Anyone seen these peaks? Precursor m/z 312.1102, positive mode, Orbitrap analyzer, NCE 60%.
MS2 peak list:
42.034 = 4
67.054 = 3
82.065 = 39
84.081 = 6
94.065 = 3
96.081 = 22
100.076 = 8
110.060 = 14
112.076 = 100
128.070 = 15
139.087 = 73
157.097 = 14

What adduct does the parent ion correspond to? [M+H]+
Neutral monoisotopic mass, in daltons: 311.1037
Deduce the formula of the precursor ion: C14H19ClN3O3+
Dominant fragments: 139.087 C7H11N2O+, 112.076 C6H10NO+, 82.065 C5H8N+
Give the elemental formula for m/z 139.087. C7H11N2O+
Neutral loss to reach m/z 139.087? C7H8ClNO2
Which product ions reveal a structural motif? 84.081 = tetrahydropyridinium (piperidine type)
Empirical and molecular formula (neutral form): C14H18ClN3O3
Total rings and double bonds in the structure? 7
functional_groups: amide, alcohol, tertiary amine, benzene ring, piperidine, aryl chloride
Connectivity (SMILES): NC(=O)C1(O)CCCN(CC(=O)Nc2ccccc2Cl)C1
